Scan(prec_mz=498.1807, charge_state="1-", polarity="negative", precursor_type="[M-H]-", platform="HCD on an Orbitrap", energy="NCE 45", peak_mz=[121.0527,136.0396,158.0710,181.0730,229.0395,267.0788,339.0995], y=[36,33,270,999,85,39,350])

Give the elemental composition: C24H29N5O5S. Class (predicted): Benzimidazoles. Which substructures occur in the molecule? ester, amide, sulfonamide, benzene ring, piperidine, imidazole. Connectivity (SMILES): Cc1[nH]c(C)c(C(=O)OCC)c1S(=O)(=O)N1CCC(C(=O)N2CCn3c2nc2ccccc23)CC1.
